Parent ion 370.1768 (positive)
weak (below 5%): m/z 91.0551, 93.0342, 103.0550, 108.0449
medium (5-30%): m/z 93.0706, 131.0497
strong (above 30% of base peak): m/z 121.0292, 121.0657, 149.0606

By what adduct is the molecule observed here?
[M+H]+
Formulas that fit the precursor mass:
C20H23N3O4 (+1.8 ppm), C8H23F4N9OS (+3.5 ppm), C18H20FN7O (-4.9 ppm), C21H24FN3S (+5.5 ppm); 66 CHNOPSFCl formulas within 10 ppm
Best-fit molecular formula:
C20H23N3O4
Precursor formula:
C20H24N3O4+
Identify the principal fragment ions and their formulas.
149.0606 C9H9O2+; 131.0497 C9H7O+; 121.0657 C8H9O+; 121.0292 C7H5O2+; 93.0706 C7H9+
Resolved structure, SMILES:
CCOc1ccccc1C(=O)N1CCCC1C(=O)NCc1ccc(O)nc1
MS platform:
Bruker timsTOF Pro 2
Energy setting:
40 eV
Collision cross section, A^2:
184.7
